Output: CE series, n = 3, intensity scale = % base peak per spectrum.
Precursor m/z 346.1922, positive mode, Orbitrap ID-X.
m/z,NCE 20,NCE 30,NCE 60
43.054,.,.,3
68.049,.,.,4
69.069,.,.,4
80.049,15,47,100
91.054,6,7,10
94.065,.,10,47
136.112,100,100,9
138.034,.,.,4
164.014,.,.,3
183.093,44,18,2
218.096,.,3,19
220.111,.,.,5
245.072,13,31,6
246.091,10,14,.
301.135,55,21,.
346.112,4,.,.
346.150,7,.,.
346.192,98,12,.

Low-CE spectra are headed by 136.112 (C9H14N+); high-CE spectra are headed by 80.049 (C5H6N+).
Which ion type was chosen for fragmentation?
[M+H]+
Propose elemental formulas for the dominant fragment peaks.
301.135 C17H18FN2O2+; 245.072 C13H10FN2O2+; 183.093 C9H12FN2O+; 136.112 C9H14N+; 94.065 C6H8N+; 80.049 C5H6N+
Which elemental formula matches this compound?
C19H24FN3O2
Structure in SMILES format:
CC(C)CC(C(=O)Nc1ccc(F)c(C(=O)N(C)C)c1)n1cccc1
